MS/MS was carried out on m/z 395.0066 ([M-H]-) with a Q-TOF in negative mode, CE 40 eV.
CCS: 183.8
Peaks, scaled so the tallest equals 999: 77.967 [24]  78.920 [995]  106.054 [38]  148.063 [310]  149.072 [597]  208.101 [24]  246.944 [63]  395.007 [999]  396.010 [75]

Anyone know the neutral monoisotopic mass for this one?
396.0143
Give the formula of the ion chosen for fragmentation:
C16H16BrN2O3S-
For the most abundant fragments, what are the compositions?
246.944 C8H8BrO2S-; 149.072 C8H9N2O-; 148.063 C8H8N2O-; 106.054 C6H6N2-; 78.920 Br-
m/z 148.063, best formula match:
C8H8N2O-
Product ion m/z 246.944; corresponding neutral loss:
C8H8N2O
Class-specific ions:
78.920 = bromide
Formula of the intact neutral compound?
C16H17BrN2O3S
Equivalents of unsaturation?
9
Substructures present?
amide; aniline nitrogen; sulfonamide; benzene ring; aryl bromide
Give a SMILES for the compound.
CC(=O)Nc1ccc(NS(=O)(=O)c2cc(Br)c(C)cc2C)cc1
